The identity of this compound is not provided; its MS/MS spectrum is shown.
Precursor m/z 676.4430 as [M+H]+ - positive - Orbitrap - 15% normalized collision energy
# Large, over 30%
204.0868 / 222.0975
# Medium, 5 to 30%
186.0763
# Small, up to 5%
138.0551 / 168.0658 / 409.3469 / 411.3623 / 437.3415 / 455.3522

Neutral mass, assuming [M+H]+: 676.4430 - 1.0073 = 675.4357 Da.
Only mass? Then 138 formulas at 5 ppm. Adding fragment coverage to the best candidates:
C28H61F3N9O2PS -0.2 ppm, 100%
C33H58N9O4P +1.2 ppm, 100%
C38H61NO9 +1.6 ppm, 100%
Result: C38H61NO9 (+1.6 ppm, RDBE 9). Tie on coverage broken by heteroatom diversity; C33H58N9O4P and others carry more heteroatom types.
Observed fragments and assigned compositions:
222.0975 C8H16NO6+, loss of C30H46O3
204.0868 C8H14NO5+, loss of C30H48O4; HexNAc oxonium
186.0763 C8H12NO4+, loss of C30H50O5
Cleavage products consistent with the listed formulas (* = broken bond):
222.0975 *OC1OC(CO)C(O)C(O)C1NC(C)=O
204.0868 *C1OC(CO)C(O)C(O)C1NC(C)=O
In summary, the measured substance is CC(=O)NC1C(OC2CCC3(C)C(CCC4(C)C3CC=C3C5CC(C)(C)CCC5(C(=O)O)C(O)CC34C)C2(C)C)OC(CO)C(O)C1O, of composition C38H61NO9.
Natural-product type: Terpenoids; Triterpenoids; Oleanane triterpenoids
